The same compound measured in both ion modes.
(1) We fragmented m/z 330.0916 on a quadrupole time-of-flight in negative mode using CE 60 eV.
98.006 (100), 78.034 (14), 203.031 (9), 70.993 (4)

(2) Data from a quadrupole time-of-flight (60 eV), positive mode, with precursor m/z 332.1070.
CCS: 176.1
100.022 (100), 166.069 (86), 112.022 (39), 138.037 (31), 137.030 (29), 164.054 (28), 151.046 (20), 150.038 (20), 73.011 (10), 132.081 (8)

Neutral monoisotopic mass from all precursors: 331.0989 from 330.0916 as [M-H]-, 331.0997 from 332.1070 as [M+H]+.
1. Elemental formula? C16H17N3O3S
2. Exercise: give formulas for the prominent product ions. from the [M+H]+ precursor, 166.069 C9H12NS+; 138.037 C7H8NS+; 137.030 C7H7NS+; 112.022 C5H6NS+; 100.022 C4H6NS+
3. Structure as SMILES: Cc1csc(C2(NC(=O)c3cccc(C(=O)O)n3)CCCC2)n1
